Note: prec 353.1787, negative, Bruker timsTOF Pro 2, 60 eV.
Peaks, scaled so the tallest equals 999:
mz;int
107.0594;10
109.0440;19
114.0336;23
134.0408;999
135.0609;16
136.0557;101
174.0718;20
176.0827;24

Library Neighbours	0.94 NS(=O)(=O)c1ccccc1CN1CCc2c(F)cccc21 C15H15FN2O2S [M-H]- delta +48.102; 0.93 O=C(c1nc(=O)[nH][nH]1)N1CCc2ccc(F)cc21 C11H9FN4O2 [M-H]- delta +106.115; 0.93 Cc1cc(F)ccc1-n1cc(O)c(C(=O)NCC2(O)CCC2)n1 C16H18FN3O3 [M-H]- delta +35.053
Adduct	[M-H]-
Neutral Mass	354.1856
Candidate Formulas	C20H23FN4O (+1.1 ppm), C17H29F3O2S (+5.5 ppm), C13H28FN4O4P (+7.8 ppm); 46 CHNOPSFCl formulas within 10 ppm
Formula	C20H23FN4O
Smiles	C1CC(N2CCc3cc(F)ccc32)CCN1C(=O)c1n[nH]c2c1CCC2
